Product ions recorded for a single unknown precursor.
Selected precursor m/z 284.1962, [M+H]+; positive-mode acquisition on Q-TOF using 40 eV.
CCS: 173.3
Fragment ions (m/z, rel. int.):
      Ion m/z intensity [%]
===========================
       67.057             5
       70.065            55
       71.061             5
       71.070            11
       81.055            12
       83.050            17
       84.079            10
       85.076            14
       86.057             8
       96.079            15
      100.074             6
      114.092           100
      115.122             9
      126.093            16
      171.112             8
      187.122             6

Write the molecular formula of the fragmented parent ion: C14H26N3O3+. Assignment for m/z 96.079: C6H10N+. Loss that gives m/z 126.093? C7H14N2O2. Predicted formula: C14H25N3O3. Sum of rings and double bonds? 4. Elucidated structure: CN1CCN(C(=O)CNCC2CCCO2)C(C)(C)C1=O.
